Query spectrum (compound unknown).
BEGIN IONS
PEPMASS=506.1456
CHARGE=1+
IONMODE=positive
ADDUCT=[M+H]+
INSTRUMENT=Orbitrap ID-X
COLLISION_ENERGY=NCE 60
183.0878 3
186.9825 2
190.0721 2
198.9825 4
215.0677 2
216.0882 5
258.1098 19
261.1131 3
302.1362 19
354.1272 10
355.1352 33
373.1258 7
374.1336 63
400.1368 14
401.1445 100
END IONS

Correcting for [M+H]+, the parent compound comes out at 506.1456 - 1.0073 = 505.1383 Da.
Of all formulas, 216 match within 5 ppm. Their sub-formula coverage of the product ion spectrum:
C26H21F2N5O2S -0.2 ppm, 98%
C17H23F3N9O2PS -0.4 ppm, 100%
C19H21FN9O5P -0.8 ppm, 100%
The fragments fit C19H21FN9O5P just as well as C26H21F2N5O2S, but the true formula is C26H21F2N5O2S (-0.2 ppm, RDBE 18).
How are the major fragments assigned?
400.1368 C23H16F2N5+, loss of C3H6O2S
373.1258 C22H15F2N4+, loss of C4H7NO2S
Identify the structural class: Benzimidazoles / Phenylbenzimidazoles
It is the C26H21F2N5O2S compound drawn as n1cc(-c2ccc3c(c2)ncn3-c2cc(NS(=O)(=O)C3CC3)cc(-c3ccc(F)cc3F)c2)cn1C.
